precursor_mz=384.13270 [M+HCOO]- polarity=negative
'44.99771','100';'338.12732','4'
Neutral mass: 339.1350. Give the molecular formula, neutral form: C16H22ClN3O3. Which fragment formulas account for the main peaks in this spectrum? 338.12732 C16H21ClN3O3-. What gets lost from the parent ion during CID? CH2O2 (formic acid from the adduct) to 338.12732. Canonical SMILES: CCC(CO)NC(=O)NC1CCCN(c2ccccc2Cl)C1=O. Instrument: Orbitrap ID-X. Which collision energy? NCE 20.
